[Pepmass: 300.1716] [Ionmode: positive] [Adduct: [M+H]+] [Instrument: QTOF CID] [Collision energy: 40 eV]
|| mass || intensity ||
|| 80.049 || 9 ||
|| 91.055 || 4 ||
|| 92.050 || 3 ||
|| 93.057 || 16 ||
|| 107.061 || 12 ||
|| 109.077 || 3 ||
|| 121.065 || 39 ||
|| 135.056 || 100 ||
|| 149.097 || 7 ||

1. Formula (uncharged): C17H21N3O2
2. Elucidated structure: COc1cccc(CC(C)NC(=O)NCc2ccncc2)c1
3. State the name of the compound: 3-[1-(3-methoxyphenyl)propan-2-yl]-1-[(pyridin-4-yl)methyl]urea
